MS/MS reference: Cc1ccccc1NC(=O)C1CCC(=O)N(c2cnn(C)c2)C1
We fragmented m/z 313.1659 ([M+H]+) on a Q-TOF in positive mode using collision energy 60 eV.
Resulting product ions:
- moderate, 5-30%: 91.0547, 108.0816, 106.0657, 93.0578, 120.0815, 83.0607, 108.0566
- intense, above 30% of base peak: 110.0721
